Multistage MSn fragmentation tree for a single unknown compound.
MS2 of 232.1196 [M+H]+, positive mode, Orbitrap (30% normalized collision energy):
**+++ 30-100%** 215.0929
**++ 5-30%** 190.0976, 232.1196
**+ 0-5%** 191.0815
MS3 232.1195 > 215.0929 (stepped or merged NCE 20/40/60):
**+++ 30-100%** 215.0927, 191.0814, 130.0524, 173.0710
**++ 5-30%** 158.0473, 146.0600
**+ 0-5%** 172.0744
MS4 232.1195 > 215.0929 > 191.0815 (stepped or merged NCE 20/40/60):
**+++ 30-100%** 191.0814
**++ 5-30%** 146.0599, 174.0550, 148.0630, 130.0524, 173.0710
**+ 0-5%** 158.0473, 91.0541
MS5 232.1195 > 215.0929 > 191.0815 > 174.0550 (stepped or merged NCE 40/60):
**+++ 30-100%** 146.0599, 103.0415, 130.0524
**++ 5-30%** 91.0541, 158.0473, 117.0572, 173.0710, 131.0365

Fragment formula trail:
C11H14N5O+ -(H3N)-> C11H11N4O+
- Proposed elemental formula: C11H13N5O
- SMILES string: COc1ccc2c(C)nc(N=C(N)N)nc2c1
- What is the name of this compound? MPO-IN-28
